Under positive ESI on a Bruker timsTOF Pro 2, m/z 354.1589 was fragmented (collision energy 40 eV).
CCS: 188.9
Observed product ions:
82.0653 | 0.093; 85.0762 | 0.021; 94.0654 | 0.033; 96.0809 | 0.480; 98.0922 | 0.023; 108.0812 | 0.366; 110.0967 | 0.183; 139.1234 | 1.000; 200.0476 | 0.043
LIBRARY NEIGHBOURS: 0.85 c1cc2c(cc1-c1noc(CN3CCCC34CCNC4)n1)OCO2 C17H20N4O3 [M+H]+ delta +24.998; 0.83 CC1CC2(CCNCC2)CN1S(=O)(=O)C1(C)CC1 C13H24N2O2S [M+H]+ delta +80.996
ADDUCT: [M+H]+
CANDIDATE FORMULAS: C17H24ClN3O3 (+2.8 ppm), C15H20F5N3O (-2.9 ppm), C13H20FN9S (-8.5 ppm); 54 CHNOPSFCl formulas within 10 ppm
FORMULA: C17H24ClN3O3
FRAGMENTS: 139.1234 C8H15N2+, 110.0967 C7H12N+, 108.0812 C7H10N+, 96.0809 C6H10N+, 82.0653 C5H8N+
NAME: rac-2-[(3aR,6aR)-1-methyl-octahydropyrrolo[3,4-b]pyrrol-5-yl]-N-(5-chloro-2,4-dimethoxyphenyl)acetamide
SMILES: COc1cc(OC)c(NC(=O)CN2CC3CCN(C)C3C2)cc1Cl
